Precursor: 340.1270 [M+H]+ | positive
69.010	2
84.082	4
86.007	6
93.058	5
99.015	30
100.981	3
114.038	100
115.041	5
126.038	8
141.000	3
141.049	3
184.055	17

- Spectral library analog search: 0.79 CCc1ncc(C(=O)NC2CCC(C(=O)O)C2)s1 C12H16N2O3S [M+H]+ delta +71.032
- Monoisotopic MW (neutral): 339.1188
- Best-fit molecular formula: C14H21N5OS2
- Main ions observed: 184.055 C7H10N3OS+; 141.049 C6H9N2S+; 141.000 C4H3N3OS+; 126.038 C6H8NS+; 114.038 C5H8NS+; 99.015 C4H5NS+; 86.007 C3H4NS+
- SMILES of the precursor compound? CCCCc1nnc(NC(=O)N(C)Cc2cnc(CC)s2)s1
- MS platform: Bruker timsTOF Pro 2
- CE: 60 eV
- CCS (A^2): 189.1
